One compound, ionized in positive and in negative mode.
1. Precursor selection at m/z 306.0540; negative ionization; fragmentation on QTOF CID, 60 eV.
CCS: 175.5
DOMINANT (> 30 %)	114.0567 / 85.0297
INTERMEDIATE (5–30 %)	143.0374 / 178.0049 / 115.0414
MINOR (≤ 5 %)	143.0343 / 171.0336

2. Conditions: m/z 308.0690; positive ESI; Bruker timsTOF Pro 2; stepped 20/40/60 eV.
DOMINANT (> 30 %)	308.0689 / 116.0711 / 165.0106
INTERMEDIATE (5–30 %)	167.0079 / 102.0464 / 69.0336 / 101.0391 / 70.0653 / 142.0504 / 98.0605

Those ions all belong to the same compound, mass 307.0613 from 306.0540 as [M-H]-, 307.0617 from 308.0690 as [M+H]+.
{"formula": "C15H14ClNO4", "fragments": "from the [M-H]- precursor, 178.0049 C9H5ClNO-, 143.0374 C9H5NO-, 114.0567 C5H8NO2-, 85.0297 C4H5O2-", "smiles": "CC1(C(=O)O)CN(C(=O)Cc2coc3cc(Cl)ccc23)C1", "name": "1-[2-(6-chloro-1-benzofuran-3-yl)acetyl]-3-methylazetidine-3-carboxylic acid"}
